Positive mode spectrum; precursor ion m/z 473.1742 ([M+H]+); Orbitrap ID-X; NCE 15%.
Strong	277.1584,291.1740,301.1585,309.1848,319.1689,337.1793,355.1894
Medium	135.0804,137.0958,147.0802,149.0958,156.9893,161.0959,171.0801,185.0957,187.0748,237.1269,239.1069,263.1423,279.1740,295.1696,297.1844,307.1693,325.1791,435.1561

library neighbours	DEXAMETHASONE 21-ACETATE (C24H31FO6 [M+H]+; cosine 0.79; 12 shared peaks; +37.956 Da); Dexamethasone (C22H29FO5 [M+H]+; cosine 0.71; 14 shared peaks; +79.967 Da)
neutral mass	472.1662
candidate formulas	C27H25ClN4O2 (+0.7 ppm), C11H31Cl2FN10O3S (+1.4 ppm), C22H30FO8P (+1.5 ppm), C12H28F4N8O3S2 (+1.6 ppm), C14H29FN8O5S2 (-3.6 ppm); 155 CHNOPSFCl formulas within 5 ppm
formula	C22H30FO8P
fragments	355.1894 C22H27O4+; 337.1793 C22H25O3+; 319.1689 C22H23O2+; 309.1848 C21H25O2+; 277.1584 C20H21O+
class	Pregnane steroids
smiles	CC1CC2C3CCC4=CC(=O)C=CC4(C)C3(F)C(O)CC2(C)C1(O)C(=O)COP(=O)(O)O
